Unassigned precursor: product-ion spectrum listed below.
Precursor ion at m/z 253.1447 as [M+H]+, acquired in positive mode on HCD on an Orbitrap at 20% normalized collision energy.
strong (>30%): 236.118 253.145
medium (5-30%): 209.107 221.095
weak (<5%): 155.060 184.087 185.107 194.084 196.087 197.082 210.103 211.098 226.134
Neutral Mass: 252.1375
Fragments: 236.118 C15H14N3+; 226.134 C14H16N3+; 221.095 C14H11N3+; 209.107 C14H13N2+
Neutral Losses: H3N (ammonia) to 236.118; CHN (hydrogen cyanide) to 226.134
Formula: C15H16N4
Smiles: CC1CCN(c2cccc(-n3cccn3)c2C#N)C1
